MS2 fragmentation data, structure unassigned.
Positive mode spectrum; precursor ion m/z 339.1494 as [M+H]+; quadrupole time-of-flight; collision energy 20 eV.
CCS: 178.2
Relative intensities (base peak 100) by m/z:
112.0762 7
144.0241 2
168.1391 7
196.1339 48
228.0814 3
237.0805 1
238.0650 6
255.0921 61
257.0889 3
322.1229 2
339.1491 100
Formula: C15H22N4O3S
Rdbe: 7
Smiles: CC(C)(C)C(=O)N1CCCC(C(=O)Nc2ncc(C(N)=O)s2)C1
